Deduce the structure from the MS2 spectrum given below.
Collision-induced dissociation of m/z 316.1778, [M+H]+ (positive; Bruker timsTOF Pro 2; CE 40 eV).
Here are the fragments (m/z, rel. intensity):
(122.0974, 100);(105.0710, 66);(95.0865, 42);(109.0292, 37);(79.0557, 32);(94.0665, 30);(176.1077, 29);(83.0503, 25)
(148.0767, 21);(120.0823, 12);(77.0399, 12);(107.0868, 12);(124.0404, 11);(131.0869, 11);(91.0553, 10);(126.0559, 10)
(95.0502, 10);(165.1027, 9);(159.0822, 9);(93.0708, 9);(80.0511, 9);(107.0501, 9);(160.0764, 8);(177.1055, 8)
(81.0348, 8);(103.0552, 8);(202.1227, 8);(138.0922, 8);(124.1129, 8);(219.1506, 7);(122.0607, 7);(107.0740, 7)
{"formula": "C16H21N5O2", "groups": "amide, primary amine, furan", "smiles": "C(c1ccc(C(=O)NC2CCC3(CC2)CC3N)o1)n1ccnn1"}
